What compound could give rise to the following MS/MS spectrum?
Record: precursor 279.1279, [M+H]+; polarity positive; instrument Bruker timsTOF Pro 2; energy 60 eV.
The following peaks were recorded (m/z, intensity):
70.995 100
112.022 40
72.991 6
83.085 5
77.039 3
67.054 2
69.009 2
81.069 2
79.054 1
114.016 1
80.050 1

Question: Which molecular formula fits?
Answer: C13H18N4OS
Question: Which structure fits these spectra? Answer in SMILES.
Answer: Cc1nc(CNc2nnc(C3CCCCC3)o2)cs1
Question: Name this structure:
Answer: 5-cyclohexyl-N-[(2-methyl-1,3-thiazol-4-yl)methyl]-1,3,4-oxadiazol-2-amine
